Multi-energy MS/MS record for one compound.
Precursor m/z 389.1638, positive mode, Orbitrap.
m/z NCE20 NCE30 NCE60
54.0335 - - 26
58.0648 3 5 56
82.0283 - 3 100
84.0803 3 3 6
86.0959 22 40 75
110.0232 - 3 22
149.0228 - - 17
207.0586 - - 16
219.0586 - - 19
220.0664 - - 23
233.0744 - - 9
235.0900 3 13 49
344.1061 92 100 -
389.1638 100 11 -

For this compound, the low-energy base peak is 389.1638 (C19H25N4O3S+) and the high-energy base peak is 82.0283 (C4H4NO+).
{"adduct": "[M+H]+", "formula": "C19H24N4O3S", "smiles": "COc1ccc(C)c2sc(N(CCCN(C)C)C(=O)c3cc(C)no3)nc12"}
